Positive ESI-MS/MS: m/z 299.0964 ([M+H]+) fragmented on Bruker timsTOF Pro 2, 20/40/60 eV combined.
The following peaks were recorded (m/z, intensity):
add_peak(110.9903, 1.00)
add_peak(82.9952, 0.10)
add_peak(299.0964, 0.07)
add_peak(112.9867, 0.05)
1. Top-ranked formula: C15H14N4OS
2. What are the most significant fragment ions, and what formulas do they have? 110.9903 C5H3OS+; 82.9952 C4H3S+
3. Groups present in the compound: amide; nitrile; pyridine; piperazine; thiophene
4. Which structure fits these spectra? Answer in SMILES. c1sccc1C(=O)N1CCN(c2cc(C#N)ccn2)CC1
